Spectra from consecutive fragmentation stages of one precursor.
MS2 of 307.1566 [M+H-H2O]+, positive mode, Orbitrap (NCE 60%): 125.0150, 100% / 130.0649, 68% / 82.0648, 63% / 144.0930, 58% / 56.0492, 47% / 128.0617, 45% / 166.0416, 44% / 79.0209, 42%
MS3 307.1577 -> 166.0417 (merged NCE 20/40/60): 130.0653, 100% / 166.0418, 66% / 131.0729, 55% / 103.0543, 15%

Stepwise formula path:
C17H24ClN2O+ -(C8H15NO)-> C9H9ClN+
- Candidate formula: C17H25ClN2O2
- Resolved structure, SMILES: CC(C)CNC(=O)N1CCC(C(O)c2ccc(Cl)cc2)CC1
